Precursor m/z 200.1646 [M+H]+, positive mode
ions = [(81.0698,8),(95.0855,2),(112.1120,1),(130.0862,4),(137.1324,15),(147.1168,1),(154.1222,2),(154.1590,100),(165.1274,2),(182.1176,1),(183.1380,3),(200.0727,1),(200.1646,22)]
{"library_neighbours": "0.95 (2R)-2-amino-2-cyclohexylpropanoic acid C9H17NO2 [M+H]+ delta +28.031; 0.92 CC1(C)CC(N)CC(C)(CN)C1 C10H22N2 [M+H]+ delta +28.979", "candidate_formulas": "C11H21NO2 (+0.5 ppm)", "formula": "C11H21NO2", "fragments": "154.1590 C10H20N+, 137.1324 C10H17+, 130.0862 C6H12NO2+, 81.0698 C6H9+", "smiles": "CC1CCC(C(C)C)C(N)(C(=O)O)C1", "instrument": "Orbitrap ID-X", "collision_energy": "NCE 20%"}
